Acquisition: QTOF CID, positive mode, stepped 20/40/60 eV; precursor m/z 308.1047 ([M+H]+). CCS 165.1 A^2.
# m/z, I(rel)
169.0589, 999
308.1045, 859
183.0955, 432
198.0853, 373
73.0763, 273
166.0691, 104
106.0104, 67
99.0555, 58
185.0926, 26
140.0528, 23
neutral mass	307.0966
precursor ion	C12H17F3N3OS+
fragments	198.0853 C6H11F3N3O+; 183.0955 C9H15N2S+; 169.0589 C5H8F3N2O+; 106.0104 C3H2F2NO+; 73.0763 C3H9N2+
formula	C12H16F3N3OS
smiles	O=C(NCCN1CCc2sccc2C1)NCC(F)(F)F
